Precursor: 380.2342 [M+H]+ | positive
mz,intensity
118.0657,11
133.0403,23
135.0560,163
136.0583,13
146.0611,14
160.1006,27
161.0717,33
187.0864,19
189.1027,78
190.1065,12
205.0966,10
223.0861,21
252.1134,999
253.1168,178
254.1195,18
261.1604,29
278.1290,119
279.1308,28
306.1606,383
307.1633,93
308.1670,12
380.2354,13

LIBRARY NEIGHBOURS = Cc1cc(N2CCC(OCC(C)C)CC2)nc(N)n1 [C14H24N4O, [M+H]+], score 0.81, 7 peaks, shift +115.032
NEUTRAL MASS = 379.2260
CANDIDATE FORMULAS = C23H29N3O2 (+2.5 ppm), C20H33ClF3N (+4.1 ppm), C15H33N5O4S (+4.2 ppm); 35 CHNOPSFCl formulas within 10 ppm
FORMULA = C23H29N3O2
RDBE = 11
GROUPS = amide, benzene ring, pyridine, piperidine
SMILES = CC(C)COC1CCN(c2ccc(C(=O)N3CCc4ccccc43)cn2)CC1
INSTRUMENT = Bruker timsTOF Pro 2
COLLISION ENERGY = 40 eV
CCS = 205.6
